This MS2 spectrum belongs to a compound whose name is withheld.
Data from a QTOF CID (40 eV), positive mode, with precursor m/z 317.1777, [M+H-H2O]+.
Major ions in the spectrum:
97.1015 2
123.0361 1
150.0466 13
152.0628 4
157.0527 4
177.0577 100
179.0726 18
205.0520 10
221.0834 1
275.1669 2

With [M+H-H2O]+ as the ion type, we get M = 317.1777 + 17.0033 = 334.1810.
Against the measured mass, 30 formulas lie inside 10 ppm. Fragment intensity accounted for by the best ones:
C18H27N2O2P -0.1 ppm, 100%
C16H30O5S -1.2 ppm, 89%
C17H23FN4O2 +1.4 ppm, 100%
C20H22N4O +4.9 ppm, 99%
C16H27FO6 +5.5 ppm, 89%
Explained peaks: C17H23FN4O2 ties C18H27N2O2P. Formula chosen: C17H23FN4O2 (+1.4 ppm, RDBE 8).
Peak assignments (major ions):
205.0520 C9H6FN4O+, loss of C8H16
179.0726 C8H8FN4+, loss of C9H14O
177.0577 C8H6FN4+, loss of C9H16O
Pretty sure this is CCCC(O)(CCC)CC(=O)Nc1ccc(-c2nc[nH]n2)cc1F - formula checks out as C17H23FN4O2.
